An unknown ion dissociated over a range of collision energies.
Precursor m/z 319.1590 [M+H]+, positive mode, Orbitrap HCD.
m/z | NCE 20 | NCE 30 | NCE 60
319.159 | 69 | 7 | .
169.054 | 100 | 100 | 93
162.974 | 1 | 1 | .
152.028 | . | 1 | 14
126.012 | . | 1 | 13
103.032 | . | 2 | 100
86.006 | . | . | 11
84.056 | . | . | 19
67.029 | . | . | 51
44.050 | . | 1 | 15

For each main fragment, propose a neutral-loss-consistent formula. 169.054 C6H9N4S+; 152.028 C6H6N3S+; 126.012 C4H4N3S+. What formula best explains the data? C16H22N4OS. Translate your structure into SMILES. Cc1ccc(C(C)C)c(OCCSc2nc(N)cc(N)n2)c1. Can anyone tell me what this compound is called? 6-amino-2-{[2-(2-isopropyl-5-methylphenoxy)ethyl]sulfanyl}-4-pyrimidinylamine.
